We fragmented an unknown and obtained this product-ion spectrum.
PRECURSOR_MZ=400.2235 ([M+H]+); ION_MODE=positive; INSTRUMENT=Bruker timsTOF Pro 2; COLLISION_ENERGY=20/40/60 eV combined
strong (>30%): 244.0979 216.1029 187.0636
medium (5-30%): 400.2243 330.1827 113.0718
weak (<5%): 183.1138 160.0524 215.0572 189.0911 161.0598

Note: [M+H]+ assumed; M = 400.2235 - 1.0073 = 399.2162 Da.
My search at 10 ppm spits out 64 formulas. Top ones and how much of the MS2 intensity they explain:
C15H29N9O2S -0.7 ppm, 99%
C22H29N3O4 +1.0 ppm, 100%
C13H28F3N9S +5.5 ppm, 97%
Tied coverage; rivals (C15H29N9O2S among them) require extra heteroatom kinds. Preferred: C22H29N3O4, +1.0 ppm, RDBE 10.
Peak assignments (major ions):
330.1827 C18H24N3O3+, loss of C4H6O
244.0979 C14H14NO3+, loss of C8H16N2O
216.1029 C13H14NO2+, loss of C9H16N2O2
187.0636 C11H9NO2+, loss of C11H21N2O2
113.0718 C5H9N2O+, loss of C17H21NO3
Confirmed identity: 1-(4-{5-ethoxy-2-methyl-2H,3H,8H-furo[3,2-g]indole-7-carbonyl}piperazin-1-yl)-2-methylpropan-1-one, C22H29N3O4, C1CN(C(=O)C(C)C)CCN1C(=O)c1cc2c(OCC)cc3c(c2[nH]1)OC(C)C3
